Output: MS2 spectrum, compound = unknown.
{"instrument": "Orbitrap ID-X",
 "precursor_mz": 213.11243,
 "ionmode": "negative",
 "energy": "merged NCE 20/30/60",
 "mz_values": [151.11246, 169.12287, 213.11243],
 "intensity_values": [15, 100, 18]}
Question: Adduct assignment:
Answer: [M-H]-
Question: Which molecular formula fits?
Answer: C11H18O4
Question: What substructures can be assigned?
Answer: carboxylic acid, long alkyl chain
Question: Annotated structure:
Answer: C(=O)(O)C=CCCCCCCCC(=O)O
Question: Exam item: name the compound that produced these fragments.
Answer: (E)-2-Undecenedioic acid
